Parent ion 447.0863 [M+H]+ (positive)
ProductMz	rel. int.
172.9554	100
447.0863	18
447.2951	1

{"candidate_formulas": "C19H16F2N6OS2 (-1.1 ppm), C15H22Cl2F6N2S (+1.2 ppm), C22H20Cl2N2O4 (-2.2 ppm); 184 CHNOPSFCl formulas within 5 ppm", "formula": "C22H20Cl2N2O4", "fragments": "172.9554 C7H3Cl2O+", "smiles": "COc1ccc(N2C(=O)C3CCCCC3C2=O)cc1NC(=O)c1ccc(Cl)cc1Cl", "instrument": "Orbitrap ID-X", "collision_energy": "NCE 20"}
